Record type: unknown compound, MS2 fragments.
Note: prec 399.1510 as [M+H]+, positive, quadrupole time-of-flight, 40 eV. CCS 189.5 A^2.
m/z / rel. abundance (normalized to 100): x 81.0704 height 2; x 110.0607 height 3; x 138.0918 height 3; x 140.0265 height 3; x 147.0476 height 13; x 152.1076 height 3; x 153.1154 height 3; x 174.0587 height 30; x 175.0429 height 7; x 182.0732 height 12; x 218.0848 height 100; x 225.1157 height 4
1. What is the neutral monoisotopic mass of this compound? 398.1431
2. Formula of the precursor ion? C19H28ClN2O3S+
3. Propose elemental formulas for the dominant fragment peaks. 218.0848 C9H16NO3S+; 182.0732 C10H13ClN+; 175.0429 C7H11O3S+; 174.0587 C7H12NO2S+; 147.0476 C6H11O2S+
4. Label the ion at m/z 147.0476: C6H11O2S+
5. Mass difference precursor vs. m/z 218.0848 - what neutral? C10H12ClN
6. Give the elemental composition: C19H27ClN2O3S
7. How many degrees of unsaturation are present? 7
8. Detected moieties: amide; aniline nitrogen; benzene ring; piperazine; aryl chloride
9. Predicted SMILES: CC1(C)CN(c2ccc(Cl)cc2)CCN1C(=O)CC1CCCS(=O)(=O)C1
